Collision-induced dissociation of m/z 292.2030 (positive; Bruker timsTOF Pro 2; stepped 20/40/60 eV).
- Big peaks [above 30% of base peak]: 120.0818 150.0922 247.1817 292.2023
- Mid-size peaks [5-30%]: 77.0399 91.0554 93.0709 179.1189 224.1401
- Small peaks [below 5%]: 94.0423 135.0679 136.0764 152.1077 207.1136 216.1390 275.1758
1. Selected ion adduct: [M+H]+
2. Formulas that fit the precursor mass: C14H30NO3P (-2.1 ppm), C16H25N3O2 (+3.6 ppm), C13H29N3O2S (-8.0 ppm); 9 CHNOPSFCl formulas within 10 ppm
3. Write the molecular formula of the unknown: C16H25N3O2
4. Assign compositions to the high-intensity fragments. 247.1817 C15H23N2O+; 150.0922 C9H12NO+; 120.0818 C8H10N+
5. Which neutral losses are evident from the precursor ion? CH3NO (formamide (or NH3 + CO)) to 247.1817
6. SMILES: COc1c(C)cnc(CN(CC(N)=O)C2CCCC2)c1C
